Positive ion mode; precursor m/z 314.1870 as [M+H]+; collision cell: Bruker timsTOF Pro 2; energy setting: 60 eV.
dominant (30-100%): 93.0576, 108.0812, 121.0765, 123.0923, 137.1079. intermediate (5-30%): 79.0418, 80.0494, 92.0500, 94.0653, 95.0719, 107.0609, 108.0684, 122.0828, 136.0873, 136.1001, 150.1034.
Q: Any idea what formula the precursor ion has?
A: C18H24N3O2+
Q: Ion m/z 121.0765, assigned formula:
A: C7H9N2+
Q: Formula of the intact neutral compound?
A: C18H23N3O2
Q: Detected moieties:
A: secondary amine; aniline nitrogen; benzene ring; pyridine
Q: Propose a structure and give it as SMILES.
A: CN(C)c1ccc(CNCc2cccc3c2OCCCO3)cn1
Q: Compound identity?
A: 5-({[(3,4-dihydro-2H-1,5-benzodioxepin-6-yl)methyl]amino}methyl)-N,N-dimethylpyridin-2-amine
